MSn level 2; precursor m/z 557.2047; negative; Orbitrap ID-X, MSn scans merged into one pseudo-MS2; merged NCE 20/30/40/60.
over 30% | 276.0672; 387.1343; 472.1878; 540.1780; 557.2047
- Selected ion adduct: [M-H]-
- Neutral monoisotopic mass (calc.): 558.2126
- Write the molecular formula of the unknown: C27H31FN4O8
- Elemental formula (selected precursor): C27H30FN4O8-
- Which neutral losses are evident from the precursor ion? H3N (ammonia) to 540.1780
- Which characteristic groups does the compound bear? amide, ketone, phenol, alcohol, tertiary amine, benzene ring, pyrrolidine
- Please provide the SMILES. CN(C)C1C(=O)C(C(N)=O)=C(O)C2(O)C(=O)C3=C(O)c4c(O)c(NC(=O)CN5CCCC5)cc(F)c4CC3CC12
- Best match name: Eravacycline
